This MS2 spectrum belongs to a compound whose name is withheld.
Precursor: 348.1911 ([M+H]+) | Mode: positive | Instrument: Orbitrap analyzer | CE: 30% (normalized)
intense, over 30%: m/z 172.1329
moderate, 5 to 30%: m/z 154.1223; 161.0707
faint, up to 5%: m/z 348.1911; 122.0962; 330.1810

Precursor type [M+H]+; M(neutral) = 348.1911 - 1.0073 = 347.1838 Da.
Accurate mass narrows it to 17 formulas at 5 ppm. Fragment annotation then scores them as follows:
C13H26ClN7O2 +0.5 ppm, 94%
C18H25N3O4 -2.0 ppm, 100%
C11H25N9O2S -3.9 ppm, 96%
In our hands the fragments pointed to C18H25N3O4: -2.0 ppm, RDBE 8.
Identify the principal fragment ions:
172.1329 C9H18NO2+, loss of C9H8N2O2
161.0707 C9H9N2O+, loss of C9H17NO3
154.1223 C9H16NO+, loss of C9H10N2O3
Final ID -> COCC1(O)CCN(C(C)C(=O)N2CC(=O)Nc3ccccc32)CC1 | C18H25N3O4
